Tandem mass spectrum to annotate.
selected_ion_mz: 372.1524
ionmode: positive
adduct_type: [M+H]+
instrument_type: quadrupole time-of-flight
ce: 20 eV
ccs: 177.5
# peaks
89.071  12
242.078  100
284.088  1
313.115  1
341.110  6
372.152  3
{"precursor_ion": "C20H20F2N3O2+", "fragments": "341.110 C19H15F2N2O2+, 242.078 C15H10F2N+, 89.071 C3H9N2O+", "neutral_losses": "CH5N (methylamine) to 341.110", "formula": "C20H19F2N3O2", "smiles": "CNC(=O)CNC(=O)CCc1c(-c2ccc(F)cc2)[nH]c2ccc(F)cc12"}
